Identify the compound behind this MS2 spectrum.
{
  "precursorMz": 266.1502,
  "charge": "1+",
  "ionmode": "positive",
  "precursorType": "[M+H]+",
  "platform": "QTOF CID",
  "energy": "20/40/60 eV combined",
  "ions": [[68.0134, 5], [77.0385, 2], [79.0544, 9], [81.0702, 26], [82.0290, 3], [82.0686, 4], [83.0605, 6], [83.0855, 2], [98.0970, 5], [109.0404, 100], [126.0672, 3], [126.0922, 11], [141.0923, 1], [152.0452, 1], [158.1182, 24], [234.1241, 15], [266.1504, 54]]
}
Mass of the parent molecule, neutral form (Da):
265.1426
PRECURSOR_FORMULA:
C13H20N3O3+
Which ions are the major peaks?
234.1241 C12H16N3O2+; 158.1182 C8H16NO2+; 126.0922 C7H12NO+; 109.0404 C5H5N2O+; 83.0605 C4H7N2+; 81.0702 C6H9+; 79.0544 C6H7+; 68.0134 C3H2NO+
Identify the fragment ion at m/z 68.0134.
C3H2NO+
Which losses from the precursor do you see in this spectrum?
CH4O (methanol) to 234.1241
Elemental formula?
C13H19N3O3
Degrees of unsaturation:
6
Structural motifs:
ester; amide; methoxy; pyrazole
Structure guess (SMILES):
COC(=O)C1CCCCC1NC(=O)c1cn[nH]c1C
